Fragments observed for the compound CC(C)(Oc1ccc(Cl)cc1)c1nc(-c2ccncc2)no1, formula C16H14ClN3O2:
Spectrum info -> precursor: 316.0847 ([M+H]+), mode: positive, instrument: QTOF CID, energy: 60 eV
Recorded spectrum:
ABUNDANT (above 30% of base peak): m/z 105.045
LESS ABUNDANT (5-30%): m/z 121.041,188.082,174.067
LOW ABUNDANCE (below 5%): m/z 120.056,78.035,79.042,160.088
